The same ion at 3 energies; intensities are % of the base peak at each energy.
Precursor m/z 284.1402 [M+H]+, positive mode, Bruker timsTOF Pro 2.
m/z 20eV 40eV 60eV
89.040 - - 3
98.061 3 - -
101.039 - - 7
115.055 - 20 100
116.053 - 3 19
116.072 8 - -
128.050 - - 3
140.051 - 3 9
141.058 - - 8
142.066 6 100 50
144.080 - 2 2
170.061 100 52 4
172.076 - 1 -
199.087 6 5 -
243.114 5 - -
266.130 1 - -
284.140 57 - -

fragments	170.061 C11H8NO+, 142.066 C10H8N+
formula	C16H17N3O2
smiles	c12ccccc1cc(C(=O)N1CC(NC(C)=O)C1)c(C)n2
